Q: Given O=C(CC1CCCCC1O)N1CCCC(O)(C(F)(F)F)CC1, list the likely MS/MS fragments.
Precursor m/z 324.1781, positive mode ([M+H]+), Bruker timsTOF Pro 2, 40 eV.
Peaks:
strong (>30%): 184.095 [C7H13F3NO+] 210.074 [C8H11F3NO2+] 306.168 [C15H23F3NO2+] 166.085 [C7H11F3N+]
medium (5-30%): 146.078 [C7H10F2N+] 129.050 [C7H7F2+] 95.086 [C7H11+] 88.040 149.058 [C7H8F3+] 81.071 [C6H9+] 192.065 109.045 79.055 99.062 190.068 126.072
weak (<5%): 127.035 172.057 [C8H8F2NO+] 82.030 167.069 [C7H10F3O+]
